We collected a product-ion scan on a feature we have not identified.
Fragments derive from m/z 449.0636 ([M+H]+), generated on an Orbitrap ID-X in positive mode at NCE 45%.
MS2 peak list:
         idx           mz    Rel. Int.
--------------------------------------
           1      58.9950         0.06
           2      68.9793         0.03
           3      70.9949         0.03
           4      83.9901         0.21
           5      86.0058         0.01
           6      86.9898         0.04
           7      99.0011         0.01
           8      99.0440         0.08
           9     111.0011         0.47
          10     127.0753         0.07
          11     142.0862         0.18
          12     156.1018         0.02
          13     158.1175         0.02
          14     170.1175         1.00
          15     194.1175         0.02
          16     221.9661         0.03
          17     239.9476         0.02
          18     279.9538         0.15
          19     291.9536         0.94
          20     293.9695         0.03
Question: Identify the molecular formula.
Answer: C19H21BrN4O2S
Question: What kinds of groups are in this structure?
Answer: ester; tertiary amine; benzene ring; piperidine; thiazole; aryl bromide
Question: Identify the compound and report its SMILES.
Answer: CCOC(=O)C1CCCN(Cc2cn3c(-c4ccc(Br)cc4)nnc3s2)C1
